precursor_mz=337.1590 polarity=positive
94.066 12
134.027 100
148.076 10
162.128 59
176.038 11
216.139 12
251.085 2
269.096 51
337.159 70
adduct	[M+H]+
neutral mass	336.1508
formula	C17H24N2O3S
fragments	269.096 C12H17N2O3S+, 216.139 C14H18NO+, 162.128 C11H16N+, 134.027 C4H8NO2S+, 94.066 C6H8N+
rdbe	7
smiles	c1ccccc1N(C(=O)CCN1CCCS1(=O)=O)C1CCCC1
instrument	Bruker timsTOF Pro 2
collision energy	20 eV
ccs	178.1
